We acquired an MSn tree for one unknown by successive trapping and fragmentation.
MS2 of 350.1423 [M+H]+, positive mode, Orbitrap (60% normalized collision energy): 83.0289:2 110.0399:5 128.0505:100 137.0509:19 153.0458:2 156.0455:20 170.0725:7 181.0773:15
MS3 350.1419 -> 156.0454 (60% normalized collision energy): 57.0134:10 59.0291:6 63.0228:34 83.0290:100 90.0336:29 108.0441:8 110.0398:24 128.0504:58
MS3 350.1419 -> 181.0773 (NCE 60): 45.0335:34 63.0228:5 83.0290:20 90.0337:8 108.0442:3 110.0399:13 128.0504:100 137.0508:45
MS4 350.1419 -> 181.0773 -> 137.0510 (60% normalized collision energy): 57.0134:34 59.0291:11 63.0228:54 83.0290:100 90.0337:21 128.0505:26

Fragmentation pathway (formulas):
C16H18F2N5O2+ -(C7H8FN3O)-> C9H10FN2O+ -(C2H4O)-> C7H6FN2+
Give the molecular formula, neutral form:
C16H17F2N5O2
Annotated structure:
Cc1cc(C(=O)N2CCN(c3nc(C)c(F)c(=O)[nH]3)CC2)ncc1F
Title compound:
5-fluoro-2-[4-(5-fluoro-4-methylpyridine-2-carbonyl)piperazin-1-yl]-6-methyl-3,4-dihydropyrimidin-4-one
